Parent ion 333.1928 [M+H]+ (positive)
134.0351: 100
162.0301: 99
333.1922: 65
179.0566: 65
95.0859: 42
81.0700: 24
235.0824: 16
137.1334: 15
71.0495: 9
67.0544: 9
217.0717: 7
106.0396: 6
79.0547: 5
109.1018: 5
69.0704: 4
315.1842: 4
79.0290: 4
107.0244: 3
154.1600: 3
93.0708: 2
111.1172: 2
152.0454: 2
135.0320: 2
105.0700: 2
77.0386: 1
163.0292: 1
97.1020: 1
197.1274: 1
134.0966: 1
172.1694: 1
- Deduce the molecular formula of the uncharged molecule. C17H24N4O3
- Compound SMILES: CCC(CC)C1CC(NC(=O)c2ccc3[nH]c(=O)[nH]c3n2)CCO1
- Any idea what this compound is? 2-oxo-N-[2-(pentan-3-yl)oxan-4-yl]-1H,2H,3H-imidazo[4,5-b]pyridine-5-carboxamide
- MS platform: Bruker timsTOF Pro 2
- CE: stepped 20/40/60 eV
- CCS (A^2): 185.1
